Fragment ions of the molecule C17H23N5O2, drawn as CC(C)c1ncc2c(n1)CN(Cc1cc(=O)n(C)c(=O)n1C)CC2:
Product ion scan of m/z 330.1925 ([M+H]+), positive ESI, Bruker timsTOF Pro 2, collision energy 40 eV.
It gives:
80.0500 59
107.0607 223 C6H7N2+
134.0716 49 C7H8N3+
141.0662 31 C6H9N2O2+
149.1077 31 C9H13N2+
160.0874 32 C9H10N3+
161.0950 81
162.1037 23 C9H12N3+
175.1109 72
176.1187 999 C10H14N3+
190.1342 127 C11H16N3+
CCS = 181.9
